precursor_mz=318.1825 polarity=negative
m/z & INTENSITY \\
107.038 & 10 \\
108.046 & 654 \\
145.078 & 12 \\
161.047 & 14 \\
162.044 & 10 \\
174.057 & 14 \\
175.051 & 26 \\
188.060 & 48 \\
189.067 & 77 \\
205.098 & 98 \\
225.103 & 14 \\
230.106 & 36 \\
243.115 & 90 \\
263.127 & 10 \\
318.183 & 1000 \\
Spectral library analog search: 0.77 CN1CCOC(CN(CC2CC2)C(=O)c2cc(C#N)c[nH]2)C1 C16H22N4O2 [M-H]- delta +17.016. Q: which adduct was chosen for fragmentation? [M-H]-. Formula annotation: C17H25N3O3. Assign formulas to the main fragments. 243.115 C14H15N2O2-, 230.106 C13H14N2O2-, 205.098 C11H13N2O2-, 189.067 C10H9N2O2-, 188.060 C10H8N2O2-, 108.046 C6H6NO-. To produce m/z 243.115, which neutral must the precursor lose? C3H9NO. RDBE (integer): 7. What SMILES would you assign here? Cc1cc(O)nc(C(=O)N(CC2CC2)CC2CN(C)CCO2)c1. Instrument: Bruker timsTOF Pro 2. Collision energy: stepped 20/40/60 eV. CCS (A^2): 181.9.
